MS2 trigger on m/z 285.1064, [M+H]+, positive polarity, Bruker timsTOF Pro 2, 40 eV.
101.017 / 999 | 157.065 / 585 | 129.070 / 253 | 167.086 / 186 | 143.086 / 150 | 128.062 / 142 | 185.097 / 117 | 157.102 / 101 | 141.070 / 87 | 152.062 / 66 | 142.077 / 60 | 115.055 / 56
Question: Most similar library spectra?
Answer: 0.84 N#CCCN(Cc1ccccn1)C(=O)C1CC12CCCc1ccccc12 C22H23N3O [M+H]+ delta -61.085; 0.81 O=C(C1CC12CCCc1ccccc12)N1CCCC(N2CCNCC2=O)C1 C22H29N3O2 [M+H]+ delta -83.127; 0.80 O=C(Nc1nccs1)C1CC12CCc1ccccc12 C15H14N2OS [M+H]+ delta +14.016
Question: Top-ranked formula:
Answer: C16H16N2OS
Question: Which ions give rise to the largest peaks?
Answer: 167.086 C13H11+, 157.065 C11H9O+, 143.086 C11H11+, 129.070 C10H9+, 101.017 C3H5N2S+
Question: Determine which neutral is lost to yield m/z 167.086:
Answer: C3H6N2OS
Question: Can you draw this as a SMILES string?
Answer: O=C(Nc1nccs1)C1CC12CCCc1ccccc12
